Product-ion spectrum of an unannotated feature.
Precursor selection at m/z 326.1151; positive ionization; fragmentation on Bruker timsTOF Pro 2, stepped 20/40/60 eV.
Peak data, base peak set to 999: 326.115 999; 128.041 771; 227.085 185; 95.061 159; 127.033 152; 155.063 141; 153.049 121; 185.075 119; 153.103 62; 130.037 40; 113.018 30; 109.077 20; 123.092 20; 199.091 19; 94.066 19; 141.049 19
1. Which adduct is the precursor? [M+H]+
2. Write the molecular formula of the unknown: C12H18F3N3O2S
3. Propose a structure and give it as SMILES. COCCn1c(SCC(=O)NCC(F)(F)F)nc(C)c1C
4. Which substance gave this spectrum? 2-{[1-(2-methoxyethyl)-4,5-dimethyl-1H-imidazol-2-yl]sulfanyl}-N-(2,2,2-trifluoroethyl)acetamide
